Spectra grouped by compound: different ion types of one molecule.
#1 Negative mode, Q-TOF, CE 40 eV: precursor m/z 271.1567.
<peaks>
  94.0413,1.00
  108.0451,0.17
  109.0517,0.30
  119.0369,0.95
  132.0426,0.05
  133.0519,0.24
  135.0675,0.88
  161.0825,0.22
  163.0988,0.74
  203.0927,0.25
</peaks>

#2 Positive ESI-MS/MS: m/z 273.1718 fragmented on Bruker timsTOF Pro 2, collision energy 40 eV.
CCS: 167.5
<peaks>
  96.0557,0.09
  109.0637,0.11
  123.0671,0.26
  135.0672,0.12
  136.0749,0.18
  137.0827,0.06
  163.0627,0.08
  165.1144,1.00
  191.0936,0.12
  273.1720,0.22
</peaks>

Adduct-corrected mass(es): 272.1640 from 271.1567 as [M-H]-; 272.1645 from 273.1718 as [M+H]+.
1. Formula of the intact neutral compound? C15H20N4O
2. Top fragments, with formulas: from the [M-H]- precursor, 163.0988 C8H11N4-, 135.0675 C6H7N4-, 119.0369 C5H3N4-, 109.0517 C4H5N4-, 94.0413 C4H4N3-
3. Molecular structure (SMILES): c1ncc(NC(=O)CCCCC#C)c(N2CCCC2)n1
4. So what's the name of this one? N-[4-(pyrrolidin-1-yl)pyrimidin-5-yl]hept-6-ynamide
